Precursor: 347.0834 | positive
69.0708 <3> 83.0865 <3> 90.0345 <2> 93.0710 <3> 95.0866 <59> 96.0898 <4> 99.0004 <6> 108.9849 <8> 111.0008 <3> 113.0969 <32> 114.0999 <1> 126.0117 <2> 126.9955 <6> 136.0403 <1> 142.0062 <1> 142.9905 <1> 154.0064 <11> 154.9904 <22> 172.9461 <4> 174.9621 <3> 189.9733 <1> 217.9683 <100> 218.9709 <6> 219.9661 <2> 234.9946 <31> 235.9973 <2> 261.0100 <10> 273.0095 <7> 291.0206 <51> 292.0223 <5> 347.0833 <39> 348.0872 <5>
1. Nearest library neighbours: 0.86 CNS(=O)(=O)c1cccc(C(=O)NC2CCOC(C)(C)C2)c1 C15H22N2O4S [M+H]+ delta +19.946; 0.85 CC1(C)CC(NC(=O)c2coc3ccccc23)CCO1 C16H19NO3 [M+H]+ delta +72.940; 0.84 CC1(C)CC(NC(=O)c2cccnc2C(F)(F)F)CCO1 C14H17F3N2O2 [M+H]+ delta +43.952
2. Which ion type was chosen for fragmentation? [M+H]+
3. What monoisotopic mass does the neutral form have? 346.0754
4. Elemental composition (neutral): C14H19ClN2O4S
5. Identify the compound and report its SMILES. CC1(C)CC(NC(=O)c2ccc(S(N)(=O)=O)c(Cl)c2)CCO1
6. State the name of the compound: 3-chloro-N-(2,2-dimethyloxan-4-yl)-4-sulfamoylbenzamide
7. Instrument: Bruker timsTOF Pro 2
8. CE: 20/40/60 eV combined
9. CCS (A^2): 261.0
